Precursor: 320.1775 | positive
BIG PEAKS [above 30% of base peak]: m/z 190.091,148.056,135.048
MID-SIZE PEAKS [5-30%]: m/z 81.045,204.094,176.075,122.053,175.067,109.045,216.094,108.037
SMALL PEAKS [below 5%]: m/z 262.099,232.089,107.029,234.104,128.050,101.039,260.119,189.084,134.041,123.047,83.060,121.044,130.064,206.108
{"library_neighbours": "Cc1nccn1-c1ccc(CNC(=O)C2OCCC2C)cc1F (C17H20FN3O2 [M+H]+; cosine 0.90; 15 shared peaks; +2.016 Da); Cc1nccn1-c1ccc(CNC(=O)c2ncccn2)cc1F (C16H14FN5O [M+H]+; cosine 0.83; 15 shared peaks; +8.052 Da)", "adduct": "[M+H]+", "neutral_mass": "319.1696", "candidate_formulas": "C12H25F4N3S (-1.0 ppm), C17H22FN3O2 (+1.9 ppm), C15H27FNO3P (-3.2 ppm), C12H22F5N3O (+6.0 ppm), C15H21F4N3 (+9.6 ppm); 21 CHNOPSFCl formulas within 10 ppm", "formula": "C17H22FN3O2", "fragments": "204.094 C11H11FN3+; 190.091 C11H11FN2+; 176.075 C10H9FN2+; 135.048 C8H6FN+; 81.045 C4H5N2+", "smiles": "CCOC(CC)C(=O)NCc1ccc(-n2ccnc2C)c(F)c1", "instrument": "Bruker timsTOF Pro 2", "collision_energy": "60 eV", "ccs": "184.3"}
